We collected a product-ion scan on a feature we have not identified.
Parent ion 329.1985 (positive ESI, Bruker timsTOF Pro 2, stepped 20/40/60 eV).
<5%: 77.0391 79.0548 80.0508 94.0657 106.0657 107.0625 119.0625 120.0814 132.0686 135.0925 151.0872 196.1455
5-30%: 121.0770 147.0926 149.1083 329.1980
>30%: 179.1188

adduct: [M+H]+
neutral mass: 328.1899
precursor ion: C18H25N4O2+
formula: C18H24N4O2
rdbe: 9
groups: amide; methoxy; pyrazole
smiles: COCCn1ncc2c1C(NC(=O)c1[nH]ccc1C1CC1)CCC2
